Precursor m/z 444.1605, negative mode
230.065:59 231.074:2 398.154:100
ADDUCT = [M+HCOO]-
CANDIDATE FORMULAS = C18H26FN3O4S (-1.3 ppm), C18H32ClF2NS2 (-2.5 ppm), C18H23F6NO2 (-2.5 ppm), C16H32Cl2N3O2P (+3.5 ppm), C9H22F5N9OS (+8.7 ppm); 106 CHNOPSFCl formulas within 10 ppm
FORMULA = C18H26FN3O4S
PRECURSOR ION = C19H27FN3O6S-
FRAGMENTS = 398.154 C18H25FN3O4S-; 230.065 C10H13FNO2S-
NEUTRAL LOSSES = CH2O2 (formic acid from the adduct) to 398.154
SMILES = CCN(CC)S(=O)(=O)c1ccc(F)c(C(=O)NCCC(=O)N2CCCC2)c1
INSTRUMENT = Bruker timsTOF Pro 2
COLLISION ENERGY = 20 eV
CCS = 198.7
